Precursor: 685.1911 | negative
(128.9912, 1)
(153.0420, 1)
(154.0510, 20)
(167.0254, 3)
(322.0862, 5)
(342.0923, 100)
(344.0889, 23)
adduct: [2M-H]-
formula: C16H19ClFNO4
fragments: 154.0510 C7H8NO3-
smiles: CC1CC(C(=O)NC(C)(C)c2cccc(Cl)c2F)OC1C(=O)O
name: rac-(2R,3R,5R)-5-{[2-(3-chloro-2-fluorophenyl)propan-2-yl]carbamoyl}-3-methyloxolane-2-carboxylic acid
instrument: Bruker timsTOF Pro 2
collision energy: 20/40/60 eV combined
ccs: 254.6
